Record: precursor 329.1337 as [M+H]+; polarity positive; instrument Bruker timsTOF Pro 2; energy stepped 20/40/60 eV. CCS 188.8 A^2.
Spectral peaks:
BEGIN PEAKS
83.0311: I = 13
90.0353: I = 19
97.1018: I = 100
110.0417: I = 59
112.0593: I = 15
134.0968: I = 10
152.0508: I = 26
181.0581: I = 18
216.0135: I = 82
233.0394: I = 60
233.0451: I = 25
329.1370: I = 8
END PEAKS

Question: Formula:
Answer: C15H21FN2O3S
Question: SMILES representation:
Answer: CC(=O)Nc1cc(S(=O)(=O)NCC2(C)CCCC2)ccc1F
